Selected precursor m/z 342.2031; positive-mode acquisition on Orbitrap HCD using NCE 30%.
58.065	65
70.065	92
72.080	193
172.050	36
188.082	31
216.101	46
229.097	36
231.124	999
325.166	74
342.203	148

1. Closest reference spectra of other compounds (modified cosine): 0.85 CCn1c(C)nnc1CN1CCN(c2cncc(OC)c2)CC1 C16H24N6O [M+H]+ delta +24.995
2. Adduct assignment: [M+H]+
3. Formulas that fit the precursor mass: C22H25F2N (+0.9 ppm), C17H23N7O (-1.7 ppm), C19H32ClNS (+4.2 ppm), C11H28ClN7O3 (+4.7 ppm); 15 CHNOPSFCl formulas within 5 ppm
4. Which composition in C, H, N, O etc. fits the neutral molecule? C17H23N7O
5. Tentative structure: CC(C)c1n[nH]c(CN2CCN(c3cccc4[nH]c(=O)[nH]c34)CC2)n1
